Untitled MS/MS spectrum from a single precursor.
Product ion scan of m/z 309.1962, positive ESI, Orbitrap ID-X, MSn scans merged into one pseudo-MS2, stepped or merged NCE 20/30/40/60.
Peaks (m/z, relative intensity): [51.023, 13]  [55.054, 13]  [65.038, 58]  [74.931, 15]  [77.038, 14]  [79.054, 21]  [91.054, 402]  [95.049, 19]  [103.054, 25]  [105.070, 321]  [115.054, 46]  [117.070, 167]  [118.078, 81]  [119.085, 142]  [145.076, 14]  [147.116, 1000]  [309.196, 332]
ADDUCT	[M+H]+
FORMULA	C20H24N2O
GROUPS	alcohol; benzene ring; imidazole
SMILES	OC(C)c1nc2ccccc2n1Cc1ccc(C(C)CC)cc1
